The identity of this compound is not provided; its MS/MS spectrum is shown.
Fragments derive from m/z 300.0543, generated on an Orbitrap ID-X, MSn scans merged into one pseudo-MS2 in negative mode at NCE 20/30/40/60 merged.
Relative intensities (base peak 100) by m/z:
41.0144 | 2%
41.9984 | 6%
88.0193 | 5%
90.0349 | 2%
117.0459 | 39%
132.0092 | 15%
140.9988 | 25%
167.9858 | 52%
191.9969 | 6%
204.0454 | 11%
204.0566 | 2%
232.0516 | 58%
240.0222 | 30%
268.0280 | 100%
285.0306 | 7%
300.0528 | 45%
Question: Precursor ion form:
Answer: [M-H]-
Question: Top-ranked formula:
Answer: C15H12ClN3O2
Question: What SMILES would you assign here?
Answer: COc1ccc(Cl)cc1NC(=O)c1n[nH]c2ccccc12
